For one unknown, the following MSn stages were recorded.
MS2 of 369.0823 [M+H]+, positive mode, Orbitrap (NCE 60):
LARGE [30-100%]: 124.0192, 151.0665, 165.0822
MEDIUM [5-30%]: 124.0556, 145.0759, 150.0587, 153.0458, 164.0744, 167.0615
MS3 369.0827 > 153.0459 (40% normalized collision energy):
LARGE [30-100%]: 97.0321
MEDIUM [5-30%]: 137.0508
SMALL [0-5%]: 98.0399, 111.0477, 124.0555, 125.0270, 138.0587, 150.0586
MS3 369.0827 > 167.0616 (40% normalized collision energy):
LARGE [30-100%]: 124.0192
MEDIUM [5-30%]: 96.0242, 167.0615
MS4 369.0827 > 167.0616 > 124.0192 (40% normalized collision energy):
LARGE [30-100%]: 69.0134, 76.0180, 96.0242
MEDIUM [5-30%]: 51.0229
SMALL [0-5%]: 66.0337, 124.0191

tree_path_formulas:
C15H15F2N4O3S+ -(C8H9FN2O2S)-> C7H6FN2O+
C15H15F2N4O3S+ -(C7H7FN2O2S)-> C8H8FN2O+ -(C2H5N)-> C6H3FNO+
1. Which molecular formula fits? C15H14F2N4O3S
2. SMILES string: CN1c2ccc(F)cc2N(CCNC(=O)c2ccncc2F)S1(=O)=O
